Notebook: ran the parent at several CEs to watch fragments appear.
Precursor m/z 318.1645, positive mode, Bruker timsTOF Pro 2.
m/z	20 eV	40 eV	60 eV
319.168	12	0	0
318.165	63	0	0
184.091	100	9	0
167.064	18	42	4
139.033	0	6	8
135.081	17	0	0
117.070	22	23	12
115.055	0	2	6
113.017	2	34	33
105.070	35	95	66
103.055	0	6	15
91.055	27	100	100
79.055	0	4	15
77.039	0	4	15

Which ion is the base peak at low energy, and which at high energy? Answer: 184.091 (C8H14N3S+) and 91.055 (C7H7+), respectively.
ADDUCT: [M+H]+
FORMULA: C17H23N3OS
SMILES: OCCC(NC1CCN(c2nccs2)CC1)c1ccccc1
